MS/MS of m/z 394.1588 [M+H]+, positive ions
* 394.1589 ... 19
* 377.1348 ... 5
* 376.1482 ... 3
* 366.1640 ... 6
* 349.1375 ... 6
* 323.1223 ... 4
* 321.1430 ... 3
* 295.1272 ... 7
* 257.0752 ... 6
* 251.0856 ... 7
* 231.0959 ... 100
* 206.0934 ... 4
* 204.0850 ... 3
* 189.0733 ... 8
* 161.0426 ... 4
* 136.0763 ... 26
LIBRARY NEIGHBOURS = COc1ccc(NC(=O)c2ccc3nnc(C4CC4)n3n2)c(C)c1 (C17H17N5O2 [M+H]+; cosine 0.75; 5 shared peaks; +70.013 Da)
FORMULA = C22H23N3O2S
PRECURSOR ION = C22H24N3O2S+
FRAGMENTS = 349.1375 C21H21N2OS+, 295.1272 C18H19N2S+, 257.0752 C14H13N2OS+, 231.0959 C13H15N2S+, 136.0763 C8H10NO+
SMILES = Cc1sc(NC(=O)C23CC4CC(C(=O)N2)C3C4)nc1-c1ccc2c(c1)CCC2
INSTRUMENT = Bruker timsTOF Pro 2
COLLISION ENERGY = 40 eV
CCS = 206.5
